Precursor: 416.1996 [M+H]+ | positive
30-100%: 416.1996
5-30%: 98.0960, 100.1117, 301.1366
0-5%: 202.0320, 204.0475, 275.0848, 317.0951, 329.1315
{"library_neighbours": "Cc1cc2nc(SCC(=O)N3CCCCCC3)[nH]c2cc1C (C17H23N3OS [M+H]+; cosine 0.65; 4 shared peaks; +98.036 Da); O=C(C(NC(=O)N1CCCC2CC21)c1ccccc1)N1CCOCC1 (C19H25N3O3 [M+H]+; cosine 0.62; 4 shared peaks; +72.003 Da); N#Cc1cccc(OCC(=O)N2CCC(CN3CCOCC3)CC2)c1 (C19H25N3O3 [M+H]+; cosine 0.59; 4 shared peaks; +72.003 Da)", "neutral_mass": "415.1930", "formula": "C22H29N3O3S", "smiles": "O=C(CSc1cn(CC(=O)N2CCOCC2)c2ccccc12)N1CCCCCC1", "instrument": "Orbitrap ID-X", "collision_energy": "NCE 20%"}
